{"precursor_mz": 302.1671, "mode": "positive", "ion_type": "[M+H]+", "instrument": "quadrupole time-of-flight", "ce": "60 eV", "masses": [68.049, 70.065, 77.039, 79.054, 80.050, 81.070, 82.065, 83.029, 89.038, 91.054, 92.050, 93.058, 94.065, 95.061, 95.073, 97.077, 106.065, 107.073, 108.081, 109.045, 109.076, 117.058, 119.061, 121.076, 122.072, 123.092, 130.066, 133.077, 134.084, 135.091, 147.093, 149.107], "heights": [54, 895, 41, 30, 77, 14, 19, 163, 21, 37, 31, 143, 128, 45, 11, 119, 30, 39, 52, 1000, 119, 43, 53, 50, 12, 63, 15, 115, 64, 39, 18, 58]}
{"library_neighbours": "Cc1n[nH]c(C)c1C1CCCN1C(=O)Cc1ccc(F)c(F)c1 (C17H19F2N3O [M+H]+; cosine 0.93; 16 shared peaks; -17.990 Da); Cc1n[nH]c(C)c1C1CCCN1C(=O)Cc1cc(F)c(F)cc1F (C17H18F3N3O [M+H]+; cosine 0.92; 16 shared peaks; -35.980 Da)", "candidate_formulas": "C14H21F2N3O2 (-1.2 ppm), C9H22ClF2N7 (+1.6 ppm), C17H20FN3O (+2.6 ppm), C9H19N9O3 (-4.2 ppm); 20 CHNOPSFCl formulas within 10 ppm", "formula": "C17H20FN3O", "precursor_ion": "C17H21FN3O+", "fragments": "134.084 C8H10N2+; 109.076 C6H9N2+; 109.045 C7H6F+; 97.077 C5H9N2+; 94.065 C6H8N+; 93.058 C6H7N+; 80.050 C5H6N+; 70.065 C4H8N+", "diagnostic_ions": "109.045 = fluorobenzyl; 70.065 = pyrrolinium (proline/pyrrolidine immonium)", "smiles": "Cc1n[nH]c(C)c1C1CCCN1C(=O)Cc1cccc(F)c1"}
